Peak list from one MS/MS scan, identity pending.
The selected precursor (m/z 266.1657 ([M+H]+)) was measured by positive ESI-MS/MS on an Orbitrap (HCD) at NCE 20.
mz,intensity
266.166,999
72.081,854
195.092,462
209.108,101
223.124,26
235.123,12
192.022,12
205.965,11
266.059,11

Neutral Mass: 265.1579
Precursor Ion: C17H20N3+
Fragments: 209.108 C14H13N2+; 195.092 C13H11N2+; 72.081 C4H10N+
Formula: C17H19N3
Rdbe: 10
Class: Organoheterocyclic compounds / Piperazinoazepines
Groups: tertiary amine, benzene ring, pyridine, piperazine
Smiles: c1cccc2c1Cc1cccnc1N1CCN(C)CC21
Name: mirtazapine
